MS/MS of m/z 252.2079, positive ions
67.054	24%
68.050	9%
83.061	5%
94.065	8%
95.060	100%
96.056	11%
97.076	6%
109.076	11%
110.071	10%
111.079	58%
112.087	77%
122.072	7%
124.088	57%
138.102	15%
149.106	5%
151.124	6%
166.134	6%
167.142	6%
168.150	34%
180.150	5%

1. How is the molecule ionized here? [M+H]+
2. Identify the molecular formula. C14H25N3O
3. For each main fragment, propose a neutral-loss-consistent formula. 168.150 C9H18N3+, 138.102 C7H12N3+, 124.088 C6H10N3+, 112.087 C5H10N3+, 110.071 C5H8N3+, 109.076 C6H9N2+, 95.060 C5H7N2+, 67.054 C5H7+
4. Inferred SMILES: CCc1c(NC2CCOCC2)cnn1CC(C)C
5. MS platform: Bruker timsTOF Pro 2
6. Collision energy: 40 eV
7. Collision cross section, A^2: 163.1
